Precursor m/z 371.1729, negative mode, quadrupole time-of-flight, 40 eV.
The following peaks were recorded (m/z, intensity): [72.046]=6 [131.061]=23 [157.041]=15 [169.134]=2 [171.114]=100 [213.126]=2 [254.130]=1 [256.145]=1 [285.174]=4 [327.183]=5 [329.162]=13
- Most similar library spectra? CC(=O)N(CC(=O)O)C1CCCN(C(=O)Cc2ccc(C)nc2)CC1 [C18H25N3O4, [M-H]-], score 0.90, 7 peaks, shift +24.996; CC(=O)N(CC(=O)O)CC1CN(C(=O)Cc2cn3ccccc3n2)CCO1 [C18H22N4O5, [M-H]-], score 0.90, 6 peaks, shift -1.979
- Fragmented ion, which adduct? [M-H]-
- Give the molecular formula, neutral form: C19H24N4O4
- Proposed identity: 2-{N-[1-(2-{imidazo[1,2-a]pyridin-2-yl}acetyl)azepan-4-yl]acetamido}acetic acid
- In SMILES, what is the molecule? CC(=O)N(CC(=O)O)C1CCCN(C(=O)Cc2cn3ccccc3n2)CC1
